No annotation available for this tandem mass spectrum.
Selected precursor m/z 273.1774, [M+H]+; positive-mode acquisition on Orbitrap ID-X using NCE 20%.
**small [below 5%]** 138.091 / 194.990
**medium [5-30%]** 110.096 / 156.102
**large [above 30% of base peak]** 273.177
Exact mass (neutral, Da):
272.1700
The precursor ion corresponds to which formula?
C14H23F2N2O+
What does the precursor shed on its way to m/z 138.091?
C6H11F2N
Suggest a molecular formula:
C14H22F2N2O
Anyone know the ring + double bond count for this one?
4
Candidate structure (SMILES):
CC1(CNC(=O)C23CCCC2NCC3)CC(F)(F)C1
